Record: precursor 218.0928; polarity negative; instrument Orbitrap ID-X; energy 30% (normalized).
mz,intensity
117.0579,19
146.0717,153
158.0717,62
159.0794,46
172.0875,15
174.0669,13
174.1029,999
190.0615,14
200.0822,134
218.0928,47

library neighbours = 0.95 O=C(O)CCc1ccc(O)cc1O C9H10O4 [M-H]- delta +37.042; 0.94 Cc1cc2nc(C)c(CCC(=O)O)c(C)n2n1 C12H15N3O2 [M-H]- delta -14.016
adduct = [M-H]-
candidate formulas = C6H14ClN7 (+0.7 ppm), C6H13F4N3O (+2.7 ppm), C11H13N3O2 (-3.2 ppm)
formula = C11H13N3O2
rdbe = 7
smiles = Cc1nc2ccnn2c(C)c1CCC(=O)O
